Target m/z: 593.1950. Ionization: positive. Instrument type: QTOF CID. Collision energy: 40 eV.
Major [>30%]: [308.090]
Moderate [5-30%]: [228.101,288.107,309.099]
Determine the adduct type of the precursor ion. [2M+Na]+. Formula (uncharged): C13H19NO4S.
